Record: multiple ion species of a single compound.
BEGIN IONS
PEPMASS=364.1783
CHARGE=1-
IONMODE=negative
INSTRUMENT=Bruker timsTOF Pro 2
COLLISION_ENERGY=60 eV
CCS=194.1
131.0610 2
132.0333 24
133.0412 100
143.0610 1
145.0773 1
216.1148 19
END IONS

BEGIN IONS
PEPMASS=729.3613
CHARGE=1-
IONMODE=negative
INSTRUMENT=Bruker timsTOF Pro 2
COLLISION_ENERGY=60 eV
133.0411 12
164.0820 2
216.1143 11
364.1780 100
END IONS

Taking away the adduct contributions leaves 365.1856 from 364.1783 as [M-H]-, 365.1843 from 729.3613 as [2M-H]-.
Formula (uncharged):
C20H23N5O2
Q: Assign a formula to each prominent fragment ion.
from the [2M-H]- precursor, 364.1780 C20H22N5O2-; 216.1143 C12H14N3O-; 133.0411 C7H5N2O-
Give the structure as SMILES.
O=C(c1[nH]nc2c1CCCC2)N1CCC(n2c(=O)[nH]c3ccccc32)CC1
